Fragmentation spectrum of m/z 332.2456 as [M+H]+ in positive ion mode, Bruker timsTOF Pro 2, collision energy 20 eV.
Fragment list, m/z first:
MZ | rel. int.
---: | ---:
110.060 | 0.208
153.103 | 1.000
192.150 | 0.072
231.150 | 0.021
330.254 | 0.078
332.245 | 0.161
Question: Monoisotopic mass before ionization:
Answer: 331.2372
Question: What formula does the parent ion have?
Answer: C18H30N5O+
Question: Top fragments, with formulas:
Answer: 192.150 C11H18N3+, 153.103 C8H13N2O+, 110.060 C6H8NO+
Question: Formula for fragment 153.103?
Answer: C8H13N2O+
Question: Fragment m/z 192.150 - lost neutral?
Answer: C7H12N2O
Question: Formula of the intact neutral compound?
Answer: C18H29N5O
Question: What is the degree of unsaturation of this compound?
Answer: 7
Question: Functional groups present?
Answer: tertiary amine, piperidine, pyrazole
Question: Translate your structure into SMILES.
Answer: CN(Cc1nc(C)c(C)o1)CC1CCCN(C)C1c1cnn(C)c1
